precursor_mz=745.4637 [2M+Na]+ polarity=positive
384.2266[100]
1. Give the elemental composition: C20H31N3O3
2. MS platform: Bruker timsTOF Pro 2
3. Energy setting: stepped 20/40/60 eV
4. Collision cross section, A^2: 278.9
